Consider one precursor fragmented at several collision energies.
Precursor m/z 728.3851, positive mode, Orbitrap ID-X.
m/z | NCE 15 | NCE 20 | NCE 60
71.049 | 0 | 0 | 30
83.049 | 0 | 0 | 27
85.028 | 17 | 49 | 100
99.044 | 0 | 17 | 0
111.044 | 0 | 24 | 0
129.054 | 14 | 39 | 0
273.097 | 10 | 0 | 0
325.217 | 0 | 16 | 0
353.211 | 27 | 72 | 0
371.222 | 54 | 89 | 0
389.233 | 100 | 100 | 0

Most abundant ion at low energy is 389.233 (C23H33O5+); at high energy it is 85.028 (C4H5O2+).
1. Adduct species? [M+NH4]+
2. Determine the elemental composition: C36H54O14
3. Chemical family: Steroids and steroid derivatives / Steroid lactones
4. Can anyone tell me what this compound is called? Boivinide A
5. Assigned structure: COC1C(O)C(OC2CCC3(C=O)C(CCC4C3CCC3(C)C(C5=CC(=O)OC5)CCC43O)C2)OC(C)C1OC1OC(CO)C(O)C(O)C1O
6. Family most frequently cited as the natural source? Apocynaceae
